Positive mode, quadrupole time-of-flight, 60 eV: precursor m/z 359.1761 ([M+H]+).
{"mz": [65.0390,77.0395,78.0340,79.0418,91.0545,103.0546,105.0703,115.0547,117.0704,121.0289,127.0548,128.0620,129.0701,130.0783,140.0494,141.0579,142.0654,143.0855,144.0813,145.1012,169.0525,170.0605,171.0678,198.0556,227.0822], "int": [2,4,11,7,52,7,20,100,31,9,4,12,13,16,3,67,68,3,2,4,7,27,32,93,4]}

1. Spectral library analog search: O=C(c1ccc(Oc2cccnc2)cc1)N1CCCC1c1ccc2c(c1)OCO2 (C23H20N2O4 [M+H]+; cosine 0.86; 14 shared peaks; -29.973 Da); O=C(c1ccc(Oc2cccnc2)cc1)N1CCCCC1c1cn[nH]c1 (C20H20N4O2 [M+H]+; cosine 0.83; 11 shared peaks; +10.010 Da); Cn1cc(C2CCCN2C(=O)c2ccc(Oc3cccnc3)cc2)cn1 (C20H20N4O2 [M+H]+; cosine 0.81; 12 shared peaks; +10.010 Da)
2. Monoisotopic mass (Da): 358.1681
3. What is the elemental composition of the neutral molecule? C23H22N2O2
4. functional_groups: amide, benzene ring, pyridine
5. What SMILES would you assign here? CC1(Cc2ccccc2)CN(C(=O)c2ccc(Oc3cccnc3)cc2)C1
